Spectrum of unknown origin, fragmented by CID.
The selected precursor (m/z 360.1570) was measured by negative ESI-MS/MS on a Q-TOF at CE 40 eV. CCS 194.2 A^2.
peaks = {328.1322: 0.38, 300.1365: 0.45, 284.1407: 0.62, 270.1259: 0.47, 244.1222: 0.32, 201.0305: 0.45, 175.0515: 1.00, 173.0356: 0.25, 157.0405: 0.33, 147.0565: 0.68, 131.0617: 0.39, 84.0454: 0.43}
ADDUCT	[M-H]-
FORMULA	C18H23N3O5
GROUPS	ester, amide, lactam, methoxy, benzene ring
SMILES	CCC(C(=O)Nc1cccc(C(=O)NCC(=O)OC)c1)N1CCCC1=O
